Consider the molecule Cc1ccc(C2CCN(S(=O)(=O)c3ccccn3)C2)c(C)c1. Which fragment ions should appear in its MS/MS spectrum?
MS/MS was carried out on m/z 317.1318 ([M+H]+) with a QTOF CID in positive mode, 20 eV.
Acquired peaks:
- TALL (over 30%): 159.117, 171.023, 211.054, 317.132
- MEDIUM (5 to 30%): 128.017
- SHORT (up to 5%): 131.086, 144.094, 147.092, 159.022, 213.051
